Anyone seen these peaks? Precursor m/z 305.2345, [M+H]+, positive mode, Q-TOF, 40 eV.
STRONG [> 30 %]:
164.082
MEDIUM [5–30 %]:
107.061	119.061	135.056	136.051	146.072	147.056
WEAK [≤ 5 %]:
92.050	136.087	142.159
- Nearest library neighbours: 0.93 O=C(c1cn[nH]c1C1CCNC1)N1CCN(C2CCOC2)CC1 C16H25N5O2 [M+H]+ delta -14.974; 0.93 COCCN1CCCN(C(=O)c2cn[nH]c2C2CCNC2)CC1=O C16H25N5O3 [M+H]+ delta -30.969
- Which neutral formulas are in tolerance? C17H28N4O (+3.0 ppm), C17H36S2 (+4.5 ppm), C10H25FN10 (+8.1 ppm), C14H32N4OS (-8.1 ppm); 8 CHNOPSFCl formulas within 10 ppm
- Composition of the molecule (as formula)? C17H28N4O
- Fragmentation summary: 164.082 C8H10N3O+; 147.056 C8H7N2O+; 146.072 C8H8N3+; 135.056 C7H7N2O+; 119.061 C7H7N2+
- Name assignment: N-(3-tert-butylcyclobutyl)-N-methyl-5-(pyrrolidin-3-yl)-1H-pyrazole-4-carboxamide
- Elucidated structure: CN(C(=O)c1cn[nH]c1C1CCNC1)C1CC(C(C)(C)C)C1
